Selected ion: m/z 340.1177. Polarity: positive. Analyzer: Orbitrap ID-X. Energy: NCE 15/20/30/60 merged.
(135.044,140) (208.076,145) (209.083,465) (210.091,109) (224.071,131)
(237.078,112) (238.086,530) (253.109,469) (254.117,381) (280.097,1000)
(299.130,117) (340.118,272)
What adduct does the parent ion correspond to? [M+H]+
Monoisotopic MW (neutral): 339.1107
So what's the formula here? C19H17NO5
Top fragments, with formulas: 280.097 C17H14NO3+, 254.117 C16H16NO2+, 253.109 C16H15NO2+, 238.086 C15H12NO2+, 237.078 C15H11NO2+
Determine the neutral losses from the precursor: C2H4O2 (acetic acid) to 280.097
How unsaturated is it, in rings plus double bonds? 12
Q: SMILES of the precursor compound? COc1ccc(-c2noc(CC(=O)O)c2-c2ccc(OC)cc2)cc1
Library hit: mofezolac
